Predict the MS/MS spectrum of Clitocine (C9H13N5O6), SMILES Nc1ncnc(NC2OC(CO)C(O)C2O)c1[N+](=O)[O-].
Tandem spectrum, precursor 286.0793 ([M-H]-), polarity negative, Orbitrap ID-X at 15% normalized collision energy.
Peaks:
80.0250[112] (C3H2N3-); 92.0249[151] (C4H2N3-);
107.0359[414] (C4H3N4-); 122.0468[77] (C4H4N5-);
123.0307[119] (C4H3N4O-); 134.0469[343] (C5H4N5-);
138.0417[735] (C4H4N5O-); 150.0417[267] (C5H4N5O-);
154.0367[282] (C4H4N5O2-); 169.0365[68] (C5H5N4O3-);
196.0471[1000] (C6H6N5O3-); 286.0787[361] (C9H12N5O6-)
